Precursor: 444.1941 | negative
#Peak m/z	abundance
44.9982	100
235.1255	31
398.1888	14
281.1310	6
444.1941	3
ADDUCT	[M+HCOO]-
FORMULA	C22H26FN3O3
FRAGMENTS	398.1888 C22H25FN3O3-, 235.1255 C13H16FN2O-
SMILES	COc1cccc(CNC(=O)N2CCC(C(=O)NCc3ccc(F)cc3)CC2)c1
INSTRUMENT	Orbitrap ID-X
COLLISION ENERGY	15% (normalized)
